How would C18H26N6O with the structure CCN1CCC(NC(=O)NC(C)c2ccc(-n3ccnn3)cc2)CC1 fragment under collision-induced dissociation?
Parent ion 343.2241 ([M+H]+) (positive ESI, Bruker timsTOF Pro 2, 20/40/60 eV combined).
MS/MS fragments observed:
strong (>30%): 343.225 [C18H27N6O+] 144.081 112.112 [C7H14N+]
medium (5-30%): 104.063 [C8H8+] 155.118 [C8H15N2O+] 129.139 [C7H17N2+] 103.055 [C8H7+] 315.218
weak (<5%): 117.070 84.081 [C5H10N+] 78.047 [C6H6+] 146.097 143.073 115.055
